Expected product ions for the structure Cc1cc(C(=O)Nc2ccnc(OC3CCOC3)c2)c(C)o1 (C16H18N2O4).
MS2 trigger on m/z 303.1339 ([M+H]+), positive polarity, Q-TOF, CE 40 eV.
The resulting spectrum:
123.0450	100
112.0401	17
111.0561	16
233.0919	5
81.0338	5
137.0356	2
Collision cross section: 176.1
